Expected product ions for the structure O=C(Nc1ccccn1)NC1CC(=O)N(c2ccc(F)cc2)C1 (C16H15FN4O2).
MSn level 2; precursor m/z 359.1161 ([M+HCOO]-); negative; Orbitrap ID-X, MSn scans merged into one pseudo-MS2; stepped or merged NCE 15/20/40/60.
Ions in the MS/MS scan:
MZ <- c(40.019, 41.998, 44.998, 52.019, 66.035, 93.046, 126.035, 136.051, 146.041, 176.052, 313.110)
h <- c(25, 625, 213, 39, 31, 999, 131, 123, 91, 412, 442)
annotation <- c("C2H2N-", "CNO-", NA, "C3H2N-", "C4H4N-", "C5H5N2-", "C9H4N-", "C6H6N3O-", "C9H5FN-", "C10H7FNO-", "C16H14FN4O2-")
